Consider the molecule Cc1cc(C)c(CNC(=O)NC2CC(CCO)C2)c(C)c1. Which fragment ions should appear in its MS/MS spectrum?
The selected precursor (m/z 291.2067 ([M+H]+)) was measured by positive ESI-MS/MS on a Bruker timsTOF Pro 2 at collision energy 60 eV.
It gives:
       m/z         RA
   77.0396         21
   79.0553         20
   81.0711          4
   91.0548         43
   93.0703          7
  103.0548         12
  105.0705         71
  107.0866          3
  115.0549         25
  117.0705         39
  118.0779         26
  129.0706          2
  131.0862         10
  133.1019        100
